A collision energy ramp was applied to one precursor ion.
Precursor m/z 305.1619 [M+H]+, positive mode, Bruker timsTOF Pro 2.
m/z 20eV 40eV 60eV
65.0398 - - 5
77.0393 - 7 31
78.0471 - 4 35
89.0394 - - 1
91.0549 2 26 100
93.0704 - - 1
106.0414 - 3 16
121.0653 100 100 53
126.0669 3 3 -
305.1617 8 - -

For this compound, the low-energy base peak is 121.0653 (C8H9O+) and the high-energy base peak is 91.0549 (C7H7+).
1. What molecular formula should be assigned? C15H20N4O3
2. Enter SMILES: COc1cccc(CN(C)C(=O)Cn2nc(C)n(C)c2=O)c1
3. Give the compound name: 2-(3,4-dimethyl-5-oxo-4,5-dihydro-1H-1,2,4-triazol-1-yl)-N-[(3-methoxyphenyl)methyl]-N-methylacetamide
